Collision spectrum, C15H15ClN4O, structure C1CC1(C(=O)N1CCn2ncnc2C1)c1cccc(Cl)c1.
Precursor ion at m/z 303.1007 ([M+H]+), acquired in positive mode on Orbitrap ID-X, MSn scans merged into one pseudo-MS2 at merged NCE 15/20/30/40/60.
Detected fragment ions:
# Big peaks, over 30%
116.0619; 303.1006
# Mid-size peaks, 5 to 30%
56.0129; 115.0541; 125.0151; 151.0308
